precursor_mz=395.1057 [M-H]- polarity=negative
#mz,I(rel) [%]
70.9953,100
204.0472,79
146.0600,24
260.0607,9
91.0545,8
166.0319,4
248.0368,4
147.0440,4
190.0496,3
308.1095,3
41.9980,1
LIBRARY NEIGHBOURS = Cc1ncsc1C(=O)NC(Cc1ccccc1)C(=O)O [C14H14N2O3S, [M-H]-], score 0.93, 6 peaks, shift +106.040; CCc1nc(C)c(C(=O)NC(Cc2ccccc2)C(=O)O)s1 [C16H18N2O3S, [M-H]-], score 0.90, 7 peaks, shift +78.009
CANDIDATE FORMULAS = C17H24F3O3PS (-1.5 ppm), C13H21F5N2O4S (-3.1 ppm), C21H20N2O4S (-3.5 ppm), C13H21FN4O7S (+3.7 ppm), C17H21F4O4P (+4.1 ppm); 95 CHNOPSFCl formulas within 5 ppm
FORMULA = C21H20N2O4S
CLASS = Organic acids and derivatives > Carboxylic acids and derivatives > Amino acids, peptides, and analogues
SMILES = COc1cccc(-c2nc(C)c(C(=O)NC(Cc3ccccc3)C(=O)O)s2)c1
NAME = EiM08-12838
INSTRUMENT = Orbitrap ID-X
COLLISION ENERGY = 30% (normalized)
